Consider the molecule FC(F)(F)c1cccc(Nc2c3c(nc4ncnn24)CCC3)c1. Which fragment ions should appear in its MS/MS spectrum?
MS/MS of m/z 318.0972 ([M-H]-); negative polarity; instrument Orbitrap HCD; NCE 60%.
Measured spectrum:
41.0140	23
66.0091	54
130.0403	15	C7H4N3-
131.0481	21	C7H5N3-
160.0370	11	C7H5F3N-
174.0775	13	C8H8N5-
185.0322	12
318.0961	100	C15H11F3N5-
